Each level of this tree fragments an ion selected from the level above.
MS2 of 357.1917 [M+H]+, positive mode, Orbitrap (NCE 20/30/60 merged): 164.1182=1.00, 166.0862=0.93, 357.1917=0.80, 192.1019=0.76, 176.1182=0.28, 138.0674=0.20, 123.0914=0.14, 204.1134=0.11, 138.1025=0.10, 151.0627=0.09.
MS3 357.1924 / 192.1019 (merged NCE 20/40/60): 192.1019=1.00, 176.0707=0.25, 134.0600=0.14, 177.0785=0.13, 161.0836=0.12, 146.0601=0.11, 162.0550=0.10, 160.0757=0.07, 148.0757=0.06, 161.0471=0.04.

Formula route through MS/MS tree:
C19H25N4O3+, minus C8H11N3O gives C11H14NO2+
Neutral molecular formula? C19H24N4O3
Proposed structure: COc1cc(OC)cc(N2CCC(N(C)c3nc(C)cc(C)n3)C2=O)c1
